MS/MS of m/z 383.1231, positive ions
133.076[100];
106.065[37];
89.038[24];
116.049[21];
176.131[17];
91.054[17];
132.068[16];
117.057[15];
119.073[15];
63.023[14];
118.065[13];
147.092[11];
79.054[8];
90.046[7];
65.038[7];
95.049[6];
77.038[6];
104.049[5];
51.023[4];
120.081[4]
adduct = [M+H]+
formula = C18H20F2N2O3S
fragments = 133.076 C8H9N2+; 106.065 C7H8N+; 89.038 C7H5+
diagnostic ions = 91.054 = benzyl/tropylium
rdbe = 9
smiles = CCCN1Cc2cccc(NS(=O)(=O)c3ccccc3OC(F)F)c2C1
instrument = Orbitrap ID-X, MSn scans merged into one pseudo-MS2
collision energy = NCE 20/40/45/60 merged
